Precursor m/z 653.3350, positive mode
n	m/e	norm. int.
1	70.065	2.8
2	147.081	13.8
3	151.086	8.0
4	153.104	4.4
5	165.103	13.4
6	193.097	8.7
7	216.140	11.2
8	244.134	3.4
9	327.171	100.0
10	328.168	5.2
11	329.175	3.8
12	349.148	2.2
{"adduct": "[2M+H]+", "formula": "C19H22N2O3", "smiles": "Cc1cc(C2CCCN2C(=O)COc2ccc3c(c2)CCC3)no1", "name": "2-(2,3-dihydro-1H-inden-5-yloxy)-1-[2-(5-methyl-1,2-oxazol-3-yl)pyrrolidin-1-yl]ethan-1-one", "instrument": "Bruker timsTOF Pro 2", "collision_energy": "20/40/60 eV combined", "ccs": "251.0"}
